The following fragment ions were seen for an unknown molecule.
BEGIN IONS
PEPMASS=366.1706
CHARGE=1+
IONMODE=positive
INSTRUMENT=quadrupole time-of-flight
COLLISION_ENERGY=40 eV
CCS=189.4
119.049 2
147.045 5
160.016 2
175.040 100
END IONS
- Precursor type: [M+H]+
- What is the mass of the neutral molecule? 365.1627
- The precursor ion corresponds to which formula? C22H24NO4+
- Annotate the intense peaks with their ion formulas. 175.040 C10H7O3+; 147.045 C9H7O2+
- What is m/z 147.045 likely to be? C9H7O2+
- Which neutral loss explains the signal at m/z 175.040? C12H17NO
- Elemental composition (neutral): C22H23NO4
- Degrees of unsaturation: 12
- Annotated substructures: amide; alcohol; methoxy; benzene ring; piperidine; furan
- SMILES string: COc1ccc2occ(C(=O)N3CCC(c4ccccc4)C(CO)C3)c2c1
